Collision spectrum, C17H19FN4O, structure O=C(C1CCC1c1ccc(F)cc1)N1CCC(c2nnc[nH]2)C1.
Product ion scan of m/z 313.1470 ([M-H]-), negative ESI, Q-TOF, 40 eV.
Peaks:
strong (>30%): 108.0560 [C5H6N3-] 137.0832 [C6H9N4-] 191.0937 [C9H11N4O-]
medium (5-30%): 94.0405 [C4H4N3-] 135.0674 [C6H7N4-]
weak (<5%): 120.0573 135.0621 [C9H8F-] 285.1152 [C15H14FN4O-]
Collision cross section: 197.2
